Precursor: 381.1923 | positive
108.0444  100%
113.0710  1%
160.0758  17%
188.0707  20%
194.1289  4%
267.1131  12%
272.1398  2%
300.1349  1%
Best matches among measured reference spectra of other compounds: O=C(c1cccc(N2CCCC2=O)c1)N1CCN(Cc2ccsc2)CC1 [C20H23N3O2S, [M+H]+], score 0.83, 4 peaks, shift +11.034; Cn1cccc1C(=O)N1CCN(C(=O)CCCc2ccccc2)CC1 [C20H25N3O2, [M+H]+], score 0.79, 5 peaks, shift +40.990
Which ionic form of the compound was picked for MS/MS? [M+H]+
Determine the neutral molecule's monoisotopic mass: 380.1848
Neutral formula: C21H24N4O3
Please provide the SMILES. COc1ccc2[nH]cc(CC(=O)N3CCN(C(=O)c4cccn4C)CC3)c2c1
MS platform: Orbitrap ID-X
Collision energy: 30% (normalized)
